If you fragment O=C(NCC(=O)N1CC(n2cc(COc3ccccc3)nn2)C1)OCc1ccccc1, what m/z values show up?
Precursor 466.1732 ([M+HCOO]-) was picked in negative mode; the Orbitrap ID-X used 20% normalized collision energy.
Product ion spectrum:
MAJOR [30-100%]:
44.9979	93.0344	111.0200	174.0674	312.1113
MODERATE [5-30%]:
190.0624
MINOR [0-5%]:
162.0676
